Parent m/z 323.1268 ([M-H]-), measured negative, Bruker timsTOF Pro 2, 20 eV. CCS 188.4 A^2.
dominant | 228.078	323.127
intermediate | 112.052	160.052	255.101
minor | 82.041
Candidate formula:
C16H16N6O2
Substructures:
amide, benzene ring
Proposed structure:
Cc1nc(CNC(=O)c2cccc(-c3noc(C4CC4)n3)c2)n[nH]1
Identity:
3-(5-cyclopropyl-1,2,4-oxadiazol-3-yl)-N-[(5-methyl-1H-1,2,4-triazol-3-yl)methyl]benzamide
